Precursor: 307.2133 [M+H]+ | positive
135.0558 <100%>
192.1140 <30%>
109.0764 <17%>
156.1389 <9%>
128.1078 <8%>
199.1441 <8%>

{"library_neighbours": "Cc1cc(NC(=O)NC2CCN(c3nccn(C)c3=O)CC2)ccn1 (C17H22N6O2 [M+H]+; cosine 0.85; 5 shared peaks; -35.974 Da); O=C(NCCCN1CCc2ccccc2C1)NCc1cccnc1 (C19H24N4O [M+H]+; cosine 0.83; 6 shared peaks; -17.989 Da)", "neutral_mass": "306.2056", "formula": "C16H26N4O2", "precursor_ion": "C16H27N4O2+", "fragments": "199.1441 C10H19N2O2+, 192.1140 C10H14N3O+, 156.1389 C9H18NO+, 135.0558 C7H7N2O+, 128.1078 C7H14NO+, 109.0764 C6H9N2+", "groups": "tertiary amine, urea, pyridine, morpholine", "smiles": "Cc1cnccc1NC(=O)NCCCN1CC(C)OC(C)C1", "instrument": "Bruker timsTOF Pro 2", "collision_energy": "40 eV", "ccs": "178.4"}
